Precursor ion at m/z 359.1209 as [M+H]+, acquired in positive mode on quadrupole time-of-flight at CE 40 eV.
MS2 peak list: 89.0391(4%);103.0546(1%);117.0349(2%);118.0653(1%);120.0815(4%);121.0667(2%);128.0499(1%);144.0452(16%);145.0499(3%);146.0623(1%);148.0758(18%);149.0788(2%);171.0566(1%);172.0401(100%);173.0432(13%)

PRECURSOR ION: C19H17F2N2O3+
FORMULA: C19H16F2N2O3
RDBE: 12
GROUPS: amide, benzene ring, pyridine
SMILES: c1ccc(OC(F)F)c(CCNC(=O)c2c[nH]c(=O)c3ccccc23)c1
